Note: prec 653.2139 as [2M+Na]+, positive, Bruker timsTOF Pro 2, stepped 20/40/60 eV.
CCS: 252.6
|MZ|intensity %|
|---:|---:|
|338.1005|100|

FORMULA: C17H17NO5
FRAGMENTS: 338.1005 C17H17NNaO5+
